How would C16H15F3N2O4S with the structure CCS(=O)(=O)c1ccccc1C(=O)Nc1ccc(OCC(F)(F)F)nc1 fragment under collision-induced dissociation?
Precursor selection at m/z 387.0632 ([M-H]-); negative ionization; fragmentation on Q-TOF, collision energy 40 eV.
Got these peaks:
103.055:236 107.025:69[C5H3N2O-] 108.033:523[C5H4N2O-] 131.050:61 141.002:23[C6H5O2S-] 147.045:25 151.032:28[C7H4FN2O-] 171.037:31[C7H5F2N2O-] 177.003:22 191.043:32[C7H6F3N2O-] 195.012:999[C9H7O3S-] 212.059:25
CCS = 187.8
